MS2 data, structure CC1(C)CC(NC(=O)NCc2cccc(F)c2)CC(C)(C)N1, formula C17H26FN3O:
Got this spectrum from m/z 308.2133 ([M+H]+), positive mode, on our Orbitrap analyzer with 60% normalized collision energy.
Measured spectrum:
strong (>30%): 58.065 84.080
medium (5-30%): 57.070 81.069 123.116
weak (<5%): 67.054 109.044
